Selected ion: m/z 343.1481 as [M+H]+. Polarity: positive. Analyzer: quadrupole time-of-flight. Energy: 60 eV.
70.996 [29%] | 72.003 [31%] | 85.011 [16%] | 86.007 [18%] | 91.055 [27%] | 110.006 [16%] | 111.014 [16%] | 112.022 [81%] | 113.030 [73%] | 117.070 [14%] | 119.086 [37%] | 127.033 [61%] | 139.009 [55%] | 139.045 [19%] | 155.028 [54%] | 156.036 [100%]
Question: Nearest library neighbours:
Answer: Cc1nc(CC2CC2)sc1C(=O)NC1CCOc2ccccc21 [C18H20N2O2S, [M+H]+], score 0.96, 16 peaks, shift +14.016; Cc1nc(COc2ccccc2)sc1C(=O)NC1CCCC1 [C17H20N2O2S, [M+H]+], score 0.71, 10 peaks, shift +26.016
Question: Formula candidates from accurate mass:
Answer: C10H24FN6O2PS (+1.5 ppm), C19H22N2O2S (+1.8 ppm), C15H22N2O7 (-5.5 ppm), C13H27ClN2O4S (+8.2 ppm); 65 CHNOPSFCl formulas within 10 ppm
Question: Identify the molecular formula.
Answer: C19H22N2O2S
Question: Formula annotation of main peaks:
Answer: 156.036 C6H8N2OS+; 139.009 C6H5NOS+; 127.033 C5H7N2S+; 113.030 C5H7NS+; 112.022 C5H6NS+
Question: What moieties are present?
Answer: amide, benzene ring, thiazole
Question: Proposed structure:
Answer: Cc1cccc2c1OCCC2NC(=O)c1sc(CC2CC2)nc1C
